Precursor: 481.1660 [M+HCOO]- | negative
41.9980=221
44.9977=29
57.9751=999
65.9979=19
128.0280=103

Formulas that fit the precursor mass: C14H25F5N6O2S (-0.4 ppm), C22H24N6O2S (-0.8 ppm), C18H35ClF2O3S2 (-1.4 ppm); 108 CHNOPSFCl formulas within 5 ppm. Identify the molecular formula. C22H24N6O2S. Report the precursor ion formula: C23H25N6O4S-. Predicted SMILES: CC1CCCN(c2nn3c(C(=O)NCCc4c[nH]c5ccccc45)cc(=O)nc3s2)C1. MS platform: Orbitrap ID-X. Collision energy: 60% (normalized).
